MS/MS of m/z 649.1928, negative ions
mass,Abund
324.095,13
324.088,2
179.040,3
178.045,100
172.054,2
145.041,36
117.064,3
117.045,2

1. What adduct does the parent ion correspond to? [2M-H]-
2. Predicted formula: C16H15N5OS
3. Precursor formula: C32H29N10O2S2-
4. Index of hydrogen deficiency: 12
5. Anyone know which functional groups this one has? benzene ring, thiophene, imidazole, pyrimidine
6. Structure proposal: CCc1nc(NCc2ccc3[nH]c(=O)[nH]c3c2)c2ccsc2n1
7. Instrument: Bruker timsTOF Pro 2
8. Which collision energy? 60 eV
9. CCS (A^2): 265.8
